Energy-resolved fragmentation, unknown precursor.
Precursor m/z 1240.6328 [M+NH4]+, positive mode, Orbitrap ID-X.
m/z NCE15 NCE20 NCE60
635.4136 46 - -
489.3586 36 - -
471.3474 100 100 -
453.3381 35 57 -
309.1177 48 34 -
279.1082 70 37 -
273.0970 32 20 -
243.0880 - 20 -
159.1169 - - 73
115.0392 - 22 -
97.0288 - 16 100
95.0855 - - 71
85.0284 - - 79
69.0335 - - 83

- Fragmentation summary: 635.4136 C36H59O9+, 309.1177 C12H21O9+, 279.1082 C11H19O8+, 273.0970 C12H17O7+, 243.0880 C11H15O6+, 115.0392 C5H7O3+, 97.0288 C5H5O2+, 85.0284 C4H5O2+
- what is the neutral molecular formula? C58H94O27
- Name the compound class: Lipids and lipid-like molecules / Prenol lipids
- Natural-product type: Terpenoids; Triterpenoids
- Enter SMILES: OC1C(OC2C(OC(=O)C34CCC(C)(C)CC3C3=CCC5C6(C)CC(O)C(OC7OC(CO)C(O)C(O)C7O)C(C)(CO)C6CCC5(C)C3(C)CC4)OC(CO)C(O)C2O)OC(C)C(OC2OCC(O)C(O)C2O)C1OC1OCC(O)(CO)C1O
